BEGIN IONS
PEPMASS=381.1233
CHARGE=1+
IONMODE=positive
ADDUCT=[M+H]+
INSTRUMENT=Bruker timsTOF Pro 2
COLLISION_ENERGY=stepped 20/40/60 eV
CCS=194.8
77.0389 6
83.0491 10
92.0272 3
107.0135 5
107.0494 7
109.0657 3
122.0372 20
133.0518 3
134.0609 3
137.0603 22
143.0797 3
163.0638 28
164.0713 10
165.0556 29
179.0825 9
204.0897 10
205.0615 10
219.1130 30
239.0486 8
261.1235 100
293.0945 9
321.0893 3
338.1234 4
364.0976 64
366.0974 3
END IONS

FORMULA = C16H20N4O5S
SMILES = O=C(NC(N)=O)C(Sc1nnc(-c2cc(OC)cc(OC)c2)o1)C(C)C
